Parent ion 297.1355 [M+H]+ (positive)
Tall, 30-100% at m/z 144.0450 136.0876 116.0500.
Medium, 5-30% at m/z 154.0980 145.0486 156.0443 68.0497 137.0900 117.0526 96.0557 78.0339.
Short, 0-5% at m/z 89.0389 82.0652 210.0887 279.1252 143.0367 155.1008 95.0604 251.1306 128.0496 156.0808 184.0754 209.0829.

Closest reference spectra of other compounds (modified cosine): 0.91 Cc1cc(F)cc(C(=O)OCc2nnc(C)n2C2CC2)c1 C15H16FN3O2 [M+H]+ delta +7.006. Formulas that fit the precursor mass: C16H16N4O2 (+3.0 ppm), C8H17F5N4O2 (+3.6 ppm), C12H21FO7 (+3.7 ppm), C8H20N6O4S (+5.2 ppm); 29 CHNOPSFCl formulas within 10 ppm. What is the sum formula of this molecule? C16H16N4O2. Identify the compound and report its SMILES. Cc1nnc(COC(=O)c2cccc3cc[nH]c23)n1C1CC1. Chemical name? (4-cyclopropyl-5-methyl-4H-1,2,4-triazol-3-yl)methyl 1H-indole-7-carboxylate. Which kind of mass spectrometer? Bruker timsTOF Pro 2. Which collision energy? 40 eV. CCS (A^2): 171.6.
